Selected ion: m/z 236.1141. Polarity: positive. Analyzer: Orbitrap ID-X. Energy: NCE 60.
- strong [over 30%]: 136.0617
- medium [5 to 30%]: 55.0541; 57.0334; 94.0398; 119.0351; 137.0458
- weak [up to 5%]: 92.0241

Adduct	[M+H]+
Candidate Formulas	C10H13N5O2 (-0.4 ppm), C10H21NOS2 (+1.6 ppm)
Formula	C10H13N5O2
Fragments	136.0617 C5H6N5+, 119.0351 C5H3N4+, 55.0541 C4H7+
Class	Purine 2,3-dideoxyribonucleosides
Smiles	Nc1ncnc2c1ncn2C1CCC(CO)O1
Name	2',3'-Dideoxyadenosine
